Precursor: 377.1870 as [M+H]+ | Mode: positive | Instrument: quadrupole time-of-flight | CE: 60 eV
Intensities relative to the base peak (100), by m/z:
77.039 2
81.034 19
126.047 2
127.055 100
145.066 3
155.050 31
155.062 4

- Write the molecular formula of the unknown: C23H24N2O3
- Top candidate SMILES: CN(Cc1ccco1)C(=O)C1CCN(C(=O)c2cccc3ccccc23)CC1
